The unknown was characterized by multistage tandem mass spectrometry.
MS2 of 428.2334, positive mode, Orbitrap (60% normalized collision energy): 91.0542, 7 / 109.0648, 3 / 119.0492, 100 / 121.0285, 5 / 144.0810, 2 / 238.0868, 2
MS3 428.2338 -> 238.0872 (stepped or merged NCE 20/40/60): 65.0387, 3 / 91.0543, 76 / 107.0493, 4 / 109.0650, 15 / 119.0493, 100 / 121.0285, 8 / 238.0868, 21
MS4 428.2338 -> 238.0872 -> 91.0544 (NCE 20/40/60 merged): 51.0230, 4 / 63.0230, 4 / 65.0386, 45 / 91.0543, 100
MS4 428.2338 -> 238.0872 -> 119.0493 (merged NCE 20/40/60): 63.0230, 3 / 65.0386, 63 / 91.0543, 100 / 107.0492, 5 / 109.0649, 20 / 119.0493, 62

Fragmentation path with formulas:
C27H30N3O2+ -(C12H18N2)-> C15H12NO2+ -(C8H5NO2)-> C7H7+
C27H30N3O2+ -(C12H18N2)-> C15H12NO2+ -(C7H5NO)-> C8H7O+
- Anyone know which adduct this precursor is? [M+H]+
- Neutral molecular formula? C27H29N3O2
- Best-matching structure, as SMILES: Cc1ccccc1C(=O)Nc1ccc(C(=O)N2CCCC(N(C)C)c3ccccc32)cc1
- Proper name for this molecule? Mozavaptan
